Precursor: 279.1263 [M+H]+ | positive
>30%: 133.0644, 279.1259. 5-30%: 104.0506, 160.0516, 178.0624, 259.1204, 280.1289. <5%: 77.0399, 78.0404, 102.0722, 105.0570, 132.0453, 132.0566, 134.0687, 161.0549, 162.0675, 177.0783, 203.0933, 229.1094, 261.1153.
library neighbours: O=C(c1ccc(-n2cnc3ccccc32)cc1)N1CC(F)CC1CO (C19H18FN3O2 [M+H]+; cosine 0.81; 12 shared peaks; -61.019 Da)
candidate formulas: C12H22O5S (+0.8 ppm), C11H20FN2O3P (-1.9 ppm), C12H20ClFN2O2 (-2.6 ppm), C13H15FN4O2 (+4.0 ppm); 23 CHNOPSFCl formulas within 10 ppm
formula: C13H15FN4O2
fragments: 259.1204 C13H15N4O2+, 104.0506 C4H7FNO+
smiles: Cn1nnc2ccc(C(=O)N3CC(F)CC3CO)cc21
instrument: Bruker timsTOF Pro 2
collision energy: stepped 20/40/60 eV
ccs: 165.1
